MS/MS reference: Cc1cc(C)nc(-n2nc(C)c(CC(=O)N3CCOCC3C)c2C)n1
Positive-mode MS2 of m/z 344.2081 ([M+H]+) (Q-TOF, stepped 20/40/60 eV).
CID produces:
344.2097 (100) (C18H26N5O2+) | 243.1249 (10) (C13H15N4O+) | 215.1302 (61) (C12H15N4+) | 201.1144 (4) (C11H13N4+) | 198.1035 (3) (C12H12N3+) | 188.1194 (4) (C11H14N3+) | 175.1106 (13) | 174.1035 (26) (C10H12N3+) | 160.0878 (2) (C9H10N3+) | 134.0787 (3) | 133.0766 (3) | 107.0610 (4) (C6H7N2+)
CCS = 189.7
